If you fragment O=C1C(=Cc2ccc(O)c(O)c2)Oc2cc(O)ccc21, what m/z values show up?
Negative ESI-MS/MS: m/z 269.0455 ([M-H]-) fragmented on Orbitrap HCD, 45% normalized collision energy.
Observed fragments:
M/Z | int
91.0183 | 9
133.0288 | 100
135.0080 | 20
153.0186 | 13
169.0650 | 3
197.0598 | 6
199.0392 | 2
201.0548 | 5
213.0547 | 7
224.0470 | 3
225.0549 | 5
227.0341 | 5
241.0497 | 6
269.0445 | 32
